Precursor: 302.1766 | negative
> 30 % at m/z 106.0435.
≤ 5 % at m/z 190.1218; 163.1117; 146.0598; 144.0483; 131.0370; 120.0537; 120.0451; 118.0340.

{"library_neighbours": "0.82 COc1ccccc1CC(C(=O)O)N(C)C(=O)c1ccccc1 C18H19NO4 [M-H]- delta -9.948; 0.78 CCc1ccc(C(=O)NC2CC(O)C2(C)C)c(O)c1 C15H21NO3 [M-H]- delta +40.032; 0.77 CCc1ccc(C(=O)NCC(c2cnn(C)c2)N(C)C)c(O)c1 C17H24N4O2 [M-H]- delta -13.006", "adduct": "[M-H]-", "formula": "C18H25NO3", "smiles": "O=C(O)C1CCCCN1Cc1cccc(OC2CCCC2)c1", "name": "1-{[3-(cyclopentyloxy)phenyl]methyl}piperidine-2-carboxylic acid", "instrument": "Bruker timsTOF Pro 2", "collision_energy": "60 eV", "ccs": "179.4"}
